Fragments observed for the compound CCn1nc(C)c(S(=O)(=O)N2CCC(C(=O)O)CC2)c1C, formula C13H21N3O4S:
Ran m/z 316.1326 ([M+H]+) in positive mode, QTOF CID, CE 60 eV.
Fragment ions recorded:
**high (30-100%)** 109.0756
**mid (5-30%)** 95.0614,124.1006,97.0757,108.0816,109.0805,81.0568
